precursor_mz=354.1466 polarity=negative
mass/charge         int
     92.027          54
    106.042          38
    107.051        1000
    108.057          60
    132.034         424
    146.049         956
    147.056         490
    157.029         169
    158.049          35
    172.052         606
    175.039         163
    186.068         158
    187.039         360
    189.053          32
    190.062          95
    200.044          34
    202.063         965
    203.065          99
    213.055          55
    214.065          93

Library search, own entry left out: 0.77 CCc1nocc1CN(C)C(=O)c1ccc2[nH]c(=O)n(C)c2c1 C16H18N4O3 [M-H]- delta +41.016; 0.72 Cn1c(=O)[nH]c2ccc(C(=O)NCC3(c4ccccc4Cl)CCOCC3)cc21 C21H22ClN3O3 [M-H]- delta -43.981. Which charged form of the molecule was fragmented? [M-H]-. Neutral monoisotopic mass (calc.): 355.1532. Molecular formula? C19H21N3O4. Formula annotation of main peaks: 202.063 C10H8N3O2-, 146.049 C8H6N2O-, 107.051 C7H7O-. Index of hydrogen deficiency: 11. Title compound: N-[2-hydroxy-3-(3-methylphenoxy)propyl]-1-methyl-2-oxo-2,3-dihydro-1H-1,3-benzodiazole-5-carboxamide. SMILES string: Cc1cccc(OCC(O)CNC(=O)c2ccc3c(c2)[nH]c(=O)n3C)c1. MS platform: Bruker timsTOF Pro 2. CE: 60 eV. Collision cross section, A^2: 187.4.
